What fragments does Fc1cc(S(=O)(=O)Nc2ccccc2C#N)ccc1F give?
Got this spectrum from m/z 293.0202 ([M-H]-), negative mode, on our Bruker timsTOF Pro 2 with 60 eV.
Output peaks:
+++, >30% at m/z 117.0464.
++, 5-30% at m/z 113.0209 115.0303.
+, <5% at m/z 89.0039 90.0349 93.0142 227.0433.
CCS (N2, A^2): 156.9
